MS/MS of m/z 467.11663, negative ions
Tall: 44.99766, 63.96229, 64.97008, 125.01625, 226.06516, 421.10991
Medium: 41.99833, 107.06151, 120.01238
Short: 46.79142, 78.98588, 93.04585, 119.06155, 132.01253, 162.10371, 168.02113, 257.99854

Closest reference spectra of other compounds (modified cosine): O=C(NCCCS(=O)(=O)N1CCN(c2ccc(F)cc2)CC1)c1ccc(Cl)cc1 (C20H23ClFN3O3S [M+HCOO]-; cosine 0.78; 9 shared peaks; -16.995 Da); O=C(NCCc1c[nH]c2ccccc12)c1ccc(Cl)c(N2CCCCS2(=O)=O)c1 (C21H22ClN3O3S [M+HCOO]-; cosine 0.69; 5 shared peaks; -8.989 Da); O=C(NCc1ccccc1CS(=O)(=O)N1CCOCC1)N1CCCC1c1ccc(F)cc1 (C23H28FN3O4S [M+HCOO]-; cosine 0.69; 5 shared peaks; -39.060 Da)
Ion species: [M+HCOO]-
Calc. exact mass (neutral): 422.1179
What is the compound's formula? C19H23ClN4O3S
Losses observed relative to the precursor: CH2O2 (formic acid from the adduct) to 421.10991
Annotated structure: O=C(Cc1ccccc1Cl)NCCS(=O)(=O)N1CCN(c2ccccn2)CC1
MS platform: Orbitrap ID-X, MSn scans merged into one pseudo-MS2
Collision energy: stepped or merged NCE 15/20/40/60
